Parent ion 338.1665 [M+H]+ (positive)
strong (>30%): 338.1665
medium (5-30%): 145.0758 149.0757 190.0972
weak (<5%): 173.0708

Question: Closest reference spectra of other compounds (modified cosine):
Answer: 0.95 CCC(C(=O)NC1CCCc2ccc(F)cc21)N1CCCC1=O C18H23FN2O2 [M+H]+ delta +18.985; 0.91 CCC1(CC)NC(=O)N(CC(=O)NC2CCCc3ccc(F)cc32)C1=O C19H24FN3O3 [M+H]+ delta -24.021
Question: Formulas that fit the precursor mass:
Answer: C20H20FN3O (+0.5 ppm), C12H24FN5O3S (+2.5 ppm), C9H23ClF3N7O (-3.7 ppm); 19 CHNOPSFCl formulas within 5 ppm
Question: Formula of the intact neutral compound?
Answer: C20H20FN3O
Question: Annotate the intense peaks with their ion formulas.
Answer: 190.0972 C10H12N3O+, 173.0708 C10H9N2O+, 149.0757 C10H10F+, 145.0758 C9H9N2+
Question: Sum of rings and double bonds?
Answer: 12
Question: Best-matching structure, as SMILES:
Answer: Cc1cccn2c(CC(=O)NCC3(c4ccc(F)cc4)CC3)cnc12
Question: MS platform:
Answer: Orbitrap ID-X
Question: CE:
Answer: NCE 20
